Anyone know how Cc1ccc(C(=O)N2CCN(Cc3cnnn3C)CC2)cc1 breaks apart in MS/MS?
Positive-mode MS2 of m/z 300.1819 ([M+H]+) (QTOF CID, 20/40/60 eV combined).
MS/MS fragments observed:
strong (>30%): 91.055 119.049
medium (5-30%): 217.134 300.182
weak (<5%): 162.092 272.176
CCS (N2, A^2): 181.8
